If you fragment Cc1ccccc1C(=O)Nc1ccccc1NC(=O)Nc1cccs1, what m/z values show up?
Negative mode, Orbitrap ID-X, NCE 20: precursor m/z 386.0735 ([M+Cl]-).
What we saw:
• 225.1016,1.000
• 251.0807,0.754
• 350.0947,0.095
